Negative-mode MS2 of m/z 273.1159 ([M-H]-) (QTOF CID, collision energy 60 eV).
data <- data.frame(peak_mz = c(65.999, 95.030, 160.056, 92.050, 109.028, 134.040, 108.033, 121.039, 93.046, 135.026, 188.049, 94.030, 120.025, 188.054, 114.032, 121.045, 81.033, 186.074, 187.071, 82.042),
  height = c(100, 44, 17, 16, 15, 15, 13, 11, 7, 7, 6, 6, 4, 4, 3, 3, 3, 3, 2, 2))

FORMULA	C14H15FN4O
GROUPS	amide; benzene ring; aryl fluoride
SMILES	Cc1n[nH]nc1C(=O)N(Cc1ccc(F)cc1)C1CC1
